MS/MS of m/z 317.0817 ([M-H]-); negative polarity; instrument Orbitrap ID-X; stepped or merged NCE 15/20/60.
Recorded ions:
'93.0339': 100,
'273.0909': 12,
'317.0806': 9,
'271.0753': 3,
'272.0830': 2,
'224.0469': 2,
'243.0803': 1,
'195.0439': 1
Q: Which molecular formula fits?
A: C20H14O4
Q: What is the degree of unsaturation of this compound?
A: 14
Q: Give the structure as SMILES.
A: O=C1OC(c2ccc(O)cc2)(c2ccc(O)cc2)c2ccccc21
Q: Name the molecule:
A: phenolphthalein
